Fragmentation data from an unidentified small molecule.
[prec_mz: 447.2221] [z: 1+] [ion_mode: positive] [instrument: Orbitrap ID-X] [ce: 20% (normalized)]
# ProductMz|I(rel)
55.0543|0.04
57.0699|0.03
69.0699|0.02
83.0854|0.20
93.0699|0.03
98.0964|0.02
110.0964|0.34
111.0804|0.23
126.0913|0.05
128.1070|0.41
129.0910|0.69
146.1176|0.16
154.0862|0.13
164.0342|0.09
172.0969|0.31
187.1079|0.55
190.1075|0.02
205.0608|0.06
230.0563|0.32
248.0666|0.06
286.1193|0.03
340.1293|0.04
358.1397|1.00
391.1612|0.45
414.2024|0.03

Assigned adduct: [M+H]+. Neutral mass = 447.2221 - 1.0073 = 446.2148 Da.
Entry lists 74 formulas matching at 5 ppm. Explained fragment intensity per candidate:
C14H33F2N8O2PS -1.0 ppm, 91%
C16H31N8O5P -1.5 ppm, 92%
C17H31ClN8O4 -1.9 ppm, 92%
C22H30N4O6 -3.8 ppm, 99%
Fragments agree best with C22H30N4O6, which has 10 rings plus double bonds and a -3.8 ppm error.
Proposed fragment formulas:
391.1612 C18H23N4O6+, loss of butene (C4H8)
358.1397 C18H20N3O5+, loss of C4H11NO
230.0563 C11H8N3O3+, loss of C11H23NO3
187.1079 C8H15N2O3+, loss of C14H16N2O3
172.0969 C8H14NO3+, loss of C14H17N3O3
129.0910 C7H13O2+, loss of C15H18N4O4
128.1070 C7H14NO+, loss of C15H17N3O5
111.0804 C7H11O+, loss of C15H20N4O5
110.0964 C7H12N+, loss of C15H19N3O6
Cleaved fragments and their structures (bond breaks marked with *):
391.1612 *OC(=O)Nc1ccc(-c2cc(C(=O)NCCCCCCC(=O)NO)no2)cc1
358.1397 *OC(=O)Nc1ccc(-c2cc(C(=O)NCCCCCCC(*)=O)no2)cc1
230.0563 *NC(=O)c1cc(-c2ccc(NC(*)=O)cc2)on1
187.1079 *C(=O)NCCCCCCC(=O)NO
Everything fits CC(C)(C)OC(=O)Nc1ccc(-c2cc(C(=O)NCCCCCCC(=O)NO)no2)cc1, a C22H30N4O6 molecule.
Other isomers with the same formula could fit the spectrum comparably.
